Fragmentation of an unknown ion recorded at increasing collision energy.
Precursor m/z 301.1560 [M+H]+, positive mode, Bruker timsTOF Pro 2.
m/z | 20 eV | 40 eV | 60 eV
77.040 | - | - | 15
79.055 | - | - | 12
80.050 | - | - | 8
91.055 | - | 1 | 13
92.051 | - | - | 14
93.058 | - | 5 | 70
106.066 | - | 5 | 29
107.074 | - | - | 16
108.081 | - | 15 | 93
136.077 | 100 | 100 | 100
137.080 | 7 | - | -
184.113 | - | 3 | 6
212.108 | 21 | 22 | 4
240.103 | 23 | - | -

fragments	240.103 C15H14NO2+; 136.077 C8H10NO+; 108.081 C7H10N+; 107.074 C7H9N+; 106.066 C7H8N+; 93.058 C6H7N+; 92.051 C6H6N+; 91.055 C7H7+
formula	C17H20N2O3
smiles	COC(C(=O)NCc1c(C)cc(C)[nH]c1=O)c1ccccc1
name	N-[(4,6-dimethyl-2-oxo-1,2-dihydropyridin-3-yl)methyl]-2-methoxy-2-phenylacetamide
